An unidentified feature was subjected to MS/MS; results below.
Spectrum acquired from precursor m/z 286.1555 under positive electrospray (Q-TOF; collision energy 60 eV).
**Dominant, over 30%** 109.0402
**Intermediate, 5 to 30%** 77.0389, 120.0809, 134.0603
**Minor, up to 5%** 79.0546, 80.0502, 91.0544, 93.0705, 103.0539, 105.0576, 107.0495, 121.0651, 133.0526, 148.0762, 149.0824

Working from [M+H]+: M = 286.1555 - 1.0073 = 285.1482 Da.
At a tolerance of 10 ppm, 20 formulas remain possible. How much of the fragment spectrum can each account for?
C16H19N3O2 +1.7 ppm, 98%
C13H20FN3O3 -2.3 ppm, 98%
C11H20ClN7 +4.7 ppm, 100%
C8H24ClN7S -7.1 ppm, 81%
C9H16FN9O +7.2 ppm, 100%
Explained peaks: C16H19N3O2 ties C11H20ClN7. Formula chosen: C16H19N3O2 (+1.7 ppm, RDBE 9).
Working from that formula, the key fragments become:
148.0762 C9H10NO+, loss of C7H10N2O
134.0603 C8H8NO+, loss of C8H12N2O
133.0526 C8H7NO+, loss of C8H13N2O
120.0809 C8H10N+, loss of C8H10N2O2
109.0402 C5H5N2O+, loss of C11H15NO
91.0544 C7H7+, loss of C9H13N3O2
77.0389 C6H5+, loss of C10H15N3O2; phenyl
Match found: C16H19N3O2 / c1cc(C)cc2c1N(C(=O)c1cc(C)nn1CC)CCO2
